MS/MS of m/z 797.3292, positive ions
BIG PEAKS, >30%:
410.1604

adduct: [2M+Na]+
formula: C19H22FN5O3
instrument: Bruker timsTOF Pro 2
collision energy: 20 eV
ccs: 287.9
